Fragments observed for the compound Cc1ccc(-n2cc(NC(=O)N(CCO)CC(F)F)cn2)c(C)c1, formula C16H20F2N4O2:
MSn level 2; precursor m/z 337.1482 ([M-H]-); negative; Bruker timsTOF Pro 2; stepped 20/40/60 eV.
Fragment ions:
30-100%:
317.1428 [C16H18FN4O2-]
5-30%:
297.1367 [C16H17N4O2-] 267.1258 253.1463 [C15H17N4-] 253.1099 [C14H13N4O-] 230.0933 212.0830 [C12H10N3O-] 186.1034 [C11H12N3-] 185.0721 [C11H9N2O-] 84.0457 [C4H6NO-]
0-5%:
337.1479 [C16H19F2N4O2-] 184.1007
Collision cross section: 185.4
